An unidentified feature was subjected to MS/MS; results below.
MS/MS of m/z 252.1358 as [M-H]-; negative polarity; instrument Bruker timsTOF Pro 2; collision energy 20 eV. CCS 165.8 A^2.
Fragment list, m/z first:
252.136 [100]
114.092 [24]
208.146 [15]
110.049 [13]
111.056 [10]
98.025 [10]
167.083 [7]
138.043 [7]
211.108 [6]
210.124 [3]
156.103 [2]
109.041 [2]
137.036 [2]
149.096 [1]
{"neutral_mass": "253.1426", "precursor_ion": "C12H18N3O3-", "fragments": "211.108 C10H15N2O3-; 208.146 C11H18N3O-; 167.083 C8H11N2O2-; 138.043 C6H6N2O2-; 114.092 C6H12NO-; 111.056 C5H7N2O-; 110.049 C5H6N2O-; 98.025 C4H4NO2-", "neutral_losses": "C2H3N (acetonitrile) to 211.108", "formula": "C12H19N3O3", "rdbe": "5", "groups": "urea, morpholine", "name": "N-(3,5-dimethyl-1,2-oxazol-4-yl)-2,6-dimethylmorpholine-4-carboxamide", "smiles": "o1nc(C)c(NC(=O)N2CC(C)OC(C)C2)c1C"}
